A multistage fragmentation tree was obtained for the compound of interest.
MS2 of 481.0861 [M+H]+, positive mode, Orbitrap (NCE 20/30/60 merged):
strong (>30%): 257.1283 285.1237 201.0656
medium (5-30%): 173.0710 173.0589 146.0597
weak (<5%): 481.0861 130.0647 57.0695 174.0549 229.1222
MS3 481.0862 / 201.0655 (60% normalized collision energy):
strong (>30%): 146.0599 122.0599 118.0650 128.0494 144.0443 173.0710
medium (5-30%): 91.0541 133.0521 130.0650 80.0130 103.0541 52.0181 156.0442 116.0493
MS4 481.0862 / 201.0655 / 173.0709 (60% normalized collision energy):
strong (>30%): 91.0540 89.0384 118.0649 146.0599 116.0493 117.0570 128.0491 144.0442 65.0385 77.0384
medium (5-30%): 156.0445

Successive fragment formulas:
C23H22BrN4O3+, minus C12H13BrN2O gives C11H9N2O2+, minus CO gives C10H9N2O+
- what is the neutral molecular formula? C23H21BrN4O3
- Enter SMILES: c1cccc(Br)c1-c1noc(Cn2nc(-c3ccc(OCCCC)cc3)ccc2=O)n1
- Identity: 2-{[3-(2-BROMOPHENYL)-1,2,4-OXADIAZOL-5-YL]METHYL}-6-(4-BUTOXYPHENYL)-2,3-DIHYDROPYRIDAZIN-3-ONE
